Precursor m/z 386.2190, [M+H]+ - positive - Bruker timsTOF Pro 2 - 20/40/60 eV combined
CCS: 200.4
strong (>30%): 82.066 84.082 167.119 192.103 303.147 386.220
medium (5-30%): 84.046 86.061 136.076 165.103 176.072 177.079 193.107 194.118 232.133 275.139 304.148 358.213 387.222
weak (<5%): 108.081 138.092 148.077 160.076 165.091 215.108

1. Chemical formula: C20H27N5O3
2. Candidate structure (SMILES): COc1cc2c(cc1OC)CN(C(=O)c1nnn(C3CCNCC3)c1C)CC2
3. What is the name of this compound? 6,7-dimethoxy-2-[5-methyl-1-(piperidin-4-yl)-1H-1,2,3-triazole-4-carbonyl]-1,2,3,4-tetrahydroisoquinoline
